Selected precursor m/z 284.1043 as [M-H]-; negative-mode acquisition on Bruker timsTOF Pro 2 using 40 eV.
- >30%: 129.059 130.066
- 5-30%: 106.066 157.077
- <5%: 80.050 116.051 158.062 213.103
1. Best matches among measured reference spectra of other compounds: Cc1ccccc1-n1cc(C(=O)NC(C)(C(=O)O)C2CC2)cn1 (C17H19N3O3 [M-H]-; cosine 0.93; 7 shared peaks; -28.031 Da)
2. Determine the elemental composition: C15H15N3O3
3. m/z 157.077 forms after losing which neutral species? C5H5NO3
4. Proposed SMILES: Cc1ccccc1-n1cc(C(=O)NC2(C(=O)O)CC2)cn1
5. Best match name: 1-[1-(2-methylphenyl)-1H-pyrazole-4-amido]cyclopropane-1-carboxylic acid
